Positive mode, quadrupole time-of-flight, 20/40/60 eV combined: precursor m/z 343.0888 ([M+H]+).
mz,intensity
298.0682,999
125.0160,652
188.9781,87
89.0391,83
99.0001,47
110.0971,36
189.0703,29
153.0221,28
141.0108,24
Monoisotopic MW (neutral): 342.0805. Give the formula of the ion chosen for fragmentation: C15H20ClN2O3S+. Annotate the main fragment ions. 298.0682 C14H17ClNO2S+, 188.9781 C7H6ClO2S+, 125.0160 C7H6Cl+, 110.0971 C7H12N+, 89.0391 C7H5+. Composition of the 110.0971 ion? C7H12N+. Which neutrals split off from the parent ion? CH3NO (formamide (or NH3 + CO)) to 298.0682. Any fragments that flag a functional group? 125.0160 = chlorobenzyl. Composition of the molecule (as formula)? C15H19ClN2O3S. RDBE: 7. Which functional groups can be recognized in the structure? amide; sulfonamide; benzene ring; pyrrolidine; aryl chloride. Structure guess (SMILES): Cc1cccc(Cl)c1S(=O)(=O)N1CC2CCCC2C1C(N)=O.
